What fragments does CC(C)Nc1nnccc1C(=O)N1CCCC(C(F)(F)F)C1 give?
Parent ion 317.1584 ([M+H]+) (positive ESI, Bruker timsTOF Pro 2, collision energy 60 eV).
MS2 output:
79.031 60
80.014 56
94.041 137
96.057 311
97.042 401
117.052 63 C6H7F2+
122.036 999 C5H4N3O+
124.051 926 C5H6N3O+
146.072 108
152.069 109 C6H9F3N+
154.084 785 C6H11F3N+
204.063 117
